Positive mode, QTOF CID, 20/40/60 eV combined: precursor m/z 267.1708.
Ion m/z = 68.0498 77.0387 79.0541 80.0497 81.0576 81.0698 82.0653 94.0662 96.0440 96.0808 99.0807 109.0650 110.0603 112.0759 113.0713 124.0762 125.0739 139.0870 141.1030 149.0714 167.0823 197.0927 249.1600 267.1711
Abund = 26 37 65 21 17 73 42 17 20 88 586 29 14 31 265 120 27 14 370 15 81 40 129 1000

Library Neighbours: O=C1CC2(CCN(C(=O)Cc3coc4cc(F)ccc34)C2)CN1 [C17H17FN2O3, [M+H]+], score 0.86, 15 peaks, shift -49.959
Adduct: [M+H]+
Candidate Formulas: C7H22N8OS (-0.8 ppm), C14H22N2O3 (+1.8 ppm), C9H23ClN6O (+5.0 ppm), C12H19FN6 (-7.5 ppm), C14H22F4 (-8.4 ppm); 12 CHNOPSFCl formulas within 10 ppm
Formula: C14H22N2O3
Smiles: O=C1CC2(CCN(C(=O)C3OC(C)CC3C)C2)CN1
